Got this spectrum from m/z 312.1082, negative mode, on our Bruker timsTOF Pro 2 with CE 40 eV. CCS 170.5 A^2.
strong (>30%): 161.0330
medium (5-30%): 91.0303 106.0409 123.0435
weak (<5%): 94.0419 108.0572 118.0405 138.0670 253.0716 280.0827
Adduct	[M-H]-
Formula	C13H14F3N5O
Name	2-[(2S,4R)-4-methoxy-2-(1H-1,2,4-triazol-5-yl)pyrrolidin-1-yl]-6-(trifluoromethyl)pyridine
Smiles	FC(F)(F)c1cccc(N2CC(OC)CC2c2ncn[nH]2)n1
